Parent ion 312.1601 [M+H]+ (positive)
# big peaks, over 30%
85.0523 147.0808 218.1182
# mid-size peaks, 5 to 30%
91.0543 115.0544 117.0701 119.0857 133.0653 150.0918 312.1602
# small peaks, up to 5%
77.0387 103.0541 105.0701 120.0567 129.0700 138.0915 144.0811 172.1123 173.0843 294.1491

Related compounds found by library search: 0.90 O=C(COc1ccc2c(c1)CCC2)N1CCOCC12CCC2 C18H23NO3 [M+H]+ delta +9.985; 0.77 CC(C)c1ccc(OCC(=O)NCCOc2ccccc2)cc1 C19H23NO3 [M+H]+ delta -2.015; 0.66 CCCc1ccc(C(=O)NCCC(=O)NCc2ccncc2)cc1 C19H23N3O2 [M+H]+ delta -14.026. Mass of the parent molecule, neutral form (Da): 311.1521. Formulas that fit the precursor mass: C13H27Cl2N3O (-0.9 ppm), C16H22FNO4 (-1.5 ppm), C19H21NO3 (+2.2 ppm), C17H18FN5 (-5.8 ppm), C12H26FN3OS2 (+8.6 ppm); 28 CHNOPSFCl formulas within 10 ppm. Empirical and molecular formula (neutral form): C19H21NO3. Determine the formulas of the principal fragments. 218.1182 C13H16NO2+, 147.0808 C10H11O+, 85.0523 C4H7NO+. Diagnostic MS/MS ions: 91.0543 = benzyl/tropylium, 77.0387 = phenyl. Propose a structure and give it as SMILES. O=C(COc1ccc2c(c1)CCC2)NCCOc1ccccc1. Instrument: Bruker timsTOF Pro 2. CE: stepped 20/40/60 eV. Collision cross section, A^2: 184.5.
